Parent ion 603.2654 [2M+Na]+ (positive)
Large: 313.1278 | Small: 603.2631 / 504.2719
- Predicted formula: C14H18N4O3
- Instrument: Bruker timsTOF Pro 2
- Collision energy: 20 eV
- CCS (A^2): 242.3
